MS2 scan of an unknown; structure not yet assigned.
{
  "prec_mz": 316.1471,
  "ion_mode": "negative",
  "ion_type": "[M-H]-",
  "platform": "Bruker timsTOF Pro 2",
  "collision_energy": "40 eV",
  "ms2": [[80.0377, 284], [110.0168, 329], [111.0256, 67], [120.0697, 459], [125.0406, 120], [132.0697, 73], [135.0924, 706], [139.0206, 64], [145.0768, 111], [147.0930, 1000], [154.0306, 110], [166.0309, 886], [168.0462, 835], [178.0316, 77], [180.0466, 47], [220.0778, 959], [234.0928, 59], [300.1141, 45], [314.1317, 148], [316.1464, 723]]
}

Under [M-H]-, neutral M equals 316.1471 + 1.0073 = 317.1544 Da.
29 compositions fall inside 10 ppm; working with C17H20FN3O2 (+1.3 ppm; RDBE 9).
Annotated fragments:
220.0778 C12H11FNO2-, loss of C5H8N2
168.0462 C8H7FNO2-, loss of C9H12N2
166.0309 C8H5FNO2-, loss of C9H14N2
147.0930 C9H11N2-, loss of C8H8FNO2
135.0924 C8H11N2-, loss of C9H8FNO2
120.0697 C7H8N2-, loss of C10H11FNO2
80.0377 C4H4N2-, loss of C13H15FNO2
Candidate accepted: COc1cc(C(=O)N2CCC(Cc3ncc[nH]3)CC2)ccc1F, C17H20FN3O2.
